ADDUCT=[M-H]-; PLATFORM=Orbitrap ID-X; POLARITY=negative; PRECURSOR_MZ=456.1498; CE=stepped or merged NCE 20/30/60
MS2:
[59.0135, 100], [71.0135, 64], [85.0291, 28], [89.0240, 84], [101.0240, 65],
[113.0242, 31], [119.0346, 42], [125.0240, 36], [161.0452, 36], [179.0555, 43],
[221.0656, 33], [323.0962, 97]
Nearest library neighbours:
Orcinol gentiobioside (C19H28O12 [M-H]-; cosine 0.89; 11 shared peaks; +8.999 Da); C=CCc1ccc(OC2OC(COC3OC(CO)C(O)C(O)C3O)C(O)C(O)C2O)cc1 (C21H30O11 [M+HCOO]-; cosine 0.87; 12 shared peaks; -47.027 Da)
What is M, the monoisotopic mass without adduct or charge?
457.1584
Which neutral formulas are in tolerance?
C20H27NO11 (-2.9 ppm), C23H28N3O3PS (-4.0 ppm), C16H22F2N9O3P (+4.3 ppm), C18H27ClF3N3O5 (-4.5 ppm), C17H27F4N5OS2 (-4.9 ppm); 119 CHNOPSFCl formulas within 5 ppm
Determine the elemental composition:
C20H27NO11
Assigned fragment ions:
323.0962 C12H19O10-; 89.0240 C3H5O3-; 59.0135 C2H3O2-
Class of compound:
Organooxygen compounds / Carbohydrates and carbohydrate conjugates
Natural-product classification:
Amino acids and Peptides > Amino acid glycosides > Cyanogenic glycosides
Inferred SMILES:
N#CC(OC1OC(COC2OC(CO)C(O)C(O)C2O)C(O)C(O)C1O)c1ccccc1
